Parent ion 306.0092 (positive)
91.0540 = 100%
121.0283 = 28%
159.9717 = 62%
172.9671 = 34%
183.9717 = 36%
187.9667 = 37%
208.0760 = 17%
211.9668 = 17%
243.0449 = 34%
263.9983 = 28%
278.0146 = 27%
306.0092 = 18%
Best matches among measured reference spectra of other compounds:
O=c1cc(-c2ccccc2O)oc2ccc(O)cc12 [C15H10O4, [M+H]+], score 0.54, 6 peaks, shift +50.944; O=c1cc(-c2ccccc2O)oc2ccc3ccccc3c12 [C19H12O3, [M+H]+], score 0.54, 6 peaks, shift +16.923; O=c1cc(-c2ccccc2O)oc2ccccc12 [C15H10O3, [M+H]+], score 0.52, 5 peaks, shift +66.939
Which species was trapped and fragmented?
[M+H]+
Monoisotopic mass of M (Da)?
305.0010
Formulas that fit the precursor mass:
C11H10ClFNO4P (-0.3 ppm), C11HF6N3O (-1.5 ppm), C9H6F2N3O5P (+2.0 ppm), C15H9Cl2NO2 (+2.9 ppm); 30 CHNOPSFCl formulas within 5 ppm
Provide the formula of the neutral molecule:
C15H9Cl2NO2
Precursor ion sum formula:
C15H10Cl2NO2+
Which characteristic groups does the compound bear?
aniline nitrogen; benzene ring; aryl chloride
Best-matching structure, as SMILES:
O=c1cc(Nc2cc(Cl)cc(Cl)c2)c2ccccc2o1
What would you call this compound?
4-(3,5-dichloroanilino)-2H-chromen-2-one
Instrument:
Orbitrap ID-X
Collision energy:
NCE 60
